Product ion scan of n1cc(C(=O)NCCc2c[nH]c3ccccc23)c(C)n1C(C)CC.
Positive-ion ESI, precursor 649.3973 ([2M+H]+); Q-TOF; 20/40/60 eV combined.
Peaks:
109.0400/29%|144.0807/10%|165.1032/78%|325.2026/100%
CCS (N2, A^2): 249.1
